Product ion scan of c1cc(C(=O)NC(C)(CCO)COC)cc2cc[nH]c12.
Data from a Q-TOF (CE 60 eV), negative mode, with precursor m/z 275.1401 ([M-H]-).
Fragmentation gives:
114.035  199; 115.043  699; 116.051  999; 141.047  410; 199.090  25
Collision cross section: 171.4
